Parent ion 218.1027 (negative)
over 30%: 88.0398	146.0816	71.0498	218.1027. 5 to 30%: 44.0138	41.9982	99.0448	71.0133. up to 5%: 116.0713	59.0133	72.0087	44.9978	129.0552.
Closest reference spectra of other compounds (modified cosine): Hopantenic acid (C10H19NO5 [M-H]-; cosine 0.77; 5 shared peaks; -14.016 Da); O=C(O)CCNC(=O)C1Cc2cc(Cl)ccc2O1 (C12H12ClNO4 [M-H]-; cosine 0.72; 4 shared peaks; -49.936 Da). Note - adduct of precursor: [M-H]-. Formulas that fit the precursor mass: C10H18FNOS (+3.0 ppm), C9H17NO5 (-3.2 ppm), C5H13F4N5 (-3.3 ppm). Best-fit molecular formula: C9H17NO5. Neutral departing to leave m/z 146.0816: C3H4O2. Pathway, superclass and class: Amino acids and Peptides; Small peptides. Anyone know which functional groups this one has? carboxylic acid, amide, alcohol. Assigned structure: CC(C)(CO)C(O)C(=O)NCCC(=O)O. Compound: pantothenic acid. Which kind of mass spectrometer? Orbitrap ID-X, MSn scans merged into one pseudo-MS2. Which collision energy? merged NCE 20/30/40/60.
